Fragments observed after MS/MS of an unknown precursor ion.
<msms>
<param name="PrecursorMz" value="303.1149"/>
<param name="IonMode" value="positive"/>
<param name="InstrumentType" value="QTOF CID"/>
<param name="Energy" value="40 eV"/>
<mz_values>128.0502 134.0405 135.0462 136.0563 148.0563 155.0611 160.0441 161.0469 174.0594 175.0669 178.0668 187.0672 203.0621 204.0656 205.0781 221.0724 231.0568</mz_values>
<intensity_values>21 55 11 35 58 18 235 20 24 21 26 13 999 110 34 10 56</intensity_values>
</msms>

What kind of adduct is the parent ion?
[M+H]+
Based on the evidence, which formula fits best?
C16H15FN2O3
Notes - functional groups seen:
ester, benzene ring, aryl fluoride
Give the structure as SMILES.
Cc1cc(=O)c(C(=O)OCC2CC2)nn1-c1ccccc1F
